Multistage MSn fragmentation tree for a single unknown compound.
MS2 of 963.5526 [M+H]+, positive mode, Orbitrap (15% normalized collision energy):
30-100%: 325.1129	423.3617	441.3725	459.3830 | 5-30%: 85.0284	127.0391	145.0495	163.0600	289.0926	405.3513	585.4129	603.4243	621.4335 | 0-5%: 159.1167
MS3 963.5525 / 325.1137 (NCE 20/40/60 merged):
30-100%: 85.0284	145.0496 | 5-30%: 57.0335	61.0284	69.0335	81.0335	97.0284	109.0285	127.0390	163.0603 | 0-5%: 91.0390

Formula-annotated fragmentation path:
C48H83O19+, minus C36H62O9 gives C12H21O10+
Question: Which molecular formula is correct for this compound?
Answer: C48H82O19
Question: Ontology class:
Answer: Steroidal glycosides
Question: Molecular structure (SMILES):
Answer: CC(CCC(OC1OC(COC2OC(CO)C(O)C(O)C2O)C(O)C(O)C1O)C(C)(C)O)C1CCC2(C)C3CC=C4C(CCC(OC5OC(CO)C(O)C(O)C5O)C4(C)C)C3(C)C(O)CC12C
Question: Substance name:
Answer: Mogroside III
